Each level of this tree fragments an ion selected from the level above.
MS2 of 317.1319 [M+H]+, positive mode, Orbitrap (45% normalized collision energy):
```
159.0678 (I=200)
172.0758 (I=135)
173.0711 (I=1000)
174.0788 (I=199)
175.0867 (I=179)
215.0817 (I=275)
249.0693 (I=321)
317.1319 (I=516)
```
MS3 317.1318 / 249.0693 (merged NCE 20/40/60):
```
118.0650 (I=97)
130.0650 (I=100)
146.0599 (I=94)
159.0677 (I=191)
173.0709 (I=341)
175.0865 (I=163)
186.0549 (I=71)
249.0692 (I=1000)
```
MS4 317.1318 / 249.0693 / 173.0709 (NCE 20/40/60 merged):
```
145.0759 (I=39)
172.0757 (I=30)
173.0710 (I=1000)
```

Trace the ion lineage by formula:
C17H21N2O2S+, minus C5H8 gives C12H13N2O2S+, minus C2H4OS gives C10H9N2O+
What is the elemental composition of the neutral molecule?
C17H20N2O2S
Annotation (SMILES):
O=C(CSC1CCCC1)NCc1ccnc(-c2ccco2)c1
